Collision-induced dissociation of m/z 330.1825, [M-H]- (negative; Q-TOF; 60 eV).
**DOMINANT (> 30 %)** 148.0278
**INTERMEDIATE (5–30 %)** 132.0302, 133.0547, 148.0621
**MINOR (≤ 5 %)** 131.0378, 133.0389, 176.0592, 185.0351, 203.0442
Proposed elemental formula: C18H25N3O3
Molecular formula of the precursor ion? C18H24N3O3-
Top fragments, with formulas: 185.0351 C10H5N2O2-; 176.0592 C9H8N2O2-; 148.0278 C7H4N2O2-; 133.0547 C8H7NO-; 133.0389 C7H5N2O-; 131.0378 C8H5NO-
SMILES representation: CC1Oc2ccc(NC(=O)C3CCCCN3C(C)C)cc2NC1=O
